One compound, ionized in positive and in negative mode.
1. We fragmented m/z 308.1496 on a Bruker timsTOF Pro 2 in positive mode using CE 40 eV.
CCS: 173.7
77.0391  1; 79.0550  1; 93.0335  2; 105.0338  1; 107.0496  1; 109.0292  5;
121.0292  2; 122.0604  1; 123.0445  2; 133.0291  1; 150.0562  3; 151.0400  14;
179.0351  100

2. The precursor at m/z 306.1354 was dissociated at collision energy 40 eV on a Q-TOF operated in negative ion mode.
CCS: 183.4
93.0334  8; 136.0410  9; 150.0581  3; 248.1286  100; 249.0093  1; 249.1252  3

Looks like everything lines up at 307.1423 from 308.1496 as [M+H]+; 307.1427 from 306.1354 as [M-H]- neutral.
{"formula": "C16H21NO5", "fragments": "from the [M-H]- precursor, 248.1286 C14H18NO3-; 150.0581 C8H8NO2-; 136.0410 C7H6NO2-; 93.0334 C6H5O-", "smiles": "CC1(C)OCCC1CNC(=O)c1cccc(OCC(=O)O)c1", "name": "2-(3-{[(2,2-dimethyloxolan-3-yl)methyl]carbamoyl}phenoxy)acetic acid"}
